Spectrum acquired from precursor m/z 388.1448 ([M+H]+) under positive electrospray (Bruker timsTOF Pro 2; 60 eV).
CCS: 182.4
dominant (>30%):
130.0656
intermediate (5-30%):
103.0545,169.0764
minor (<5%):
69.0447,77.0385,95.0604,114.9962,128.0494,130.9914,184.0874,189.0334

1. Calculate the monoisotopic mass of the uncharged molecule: 387.1365
2. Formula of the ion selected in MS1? C18H22N5O3S+
3. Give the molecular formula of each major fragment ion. 169.0764 C11H9N2+; 130.9914 C3H3N2O2S+; 130.0656 C9H8N+; 103.0545 C8H7+; 77.0385 C6H5+
4. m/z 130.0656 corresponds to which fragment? C9H8N+
5. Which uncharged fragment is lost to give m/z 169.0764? C7H13N3O3S
6. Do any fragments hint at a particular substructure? 77.0385 = phenyl
7. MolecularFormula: C18H21N5O3S
8. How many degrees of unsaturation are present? 11
9. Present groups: methoxy; aniline nitrogen; sulfonamide; benzene ring; imidazole; pyrazole
10. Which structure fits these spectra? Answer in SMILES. COCCn1cc(S(=O)(=O)N2CC(n3ccnc3)Cc3ccccc32)cn1
